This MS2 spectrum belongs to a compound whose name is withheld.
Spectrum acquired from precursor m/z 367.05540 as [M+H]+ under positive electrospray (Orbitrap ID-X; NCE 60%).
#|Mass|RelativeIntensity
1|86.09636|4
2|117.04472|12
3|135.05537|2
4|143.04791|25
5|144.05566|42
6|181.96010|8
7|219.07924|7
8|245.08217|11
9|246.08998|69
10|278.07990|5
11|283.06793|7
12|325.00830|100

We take [M+H]+, so the intact neutral weighs 367.05540 - 1.0073 = 366.0481 Da.
Allowing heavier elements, C18H15BrN4 fits at +0.3 ppm (RDBE 13).
Sub-formulas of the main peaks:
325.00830 C15H10BrN4+, loss of propene (C3H6)
246.08998 C15H10N4+, loss of C3H6Br
245.08217 C15H9N4+, loss of C3H7Br
So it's CCCn1c(-c2ccc(Br)cc2)nc2nc3ccccc3nc21, which fits C18H15BrN4.
